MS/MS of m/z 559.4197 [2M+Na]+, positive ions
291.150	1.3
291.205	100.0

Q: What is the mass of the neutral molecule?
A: 268.2151
Q: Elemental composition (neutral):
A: C15H28N2O2
Q: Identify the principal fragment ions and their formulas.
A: 291.205 C15H28N2NaO2+
Q: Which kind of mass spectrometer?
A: Bruker timsTOF Pro 2
Q: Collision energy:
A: stepped 20/40/60 eV
Q: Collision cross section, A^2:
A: 245.7
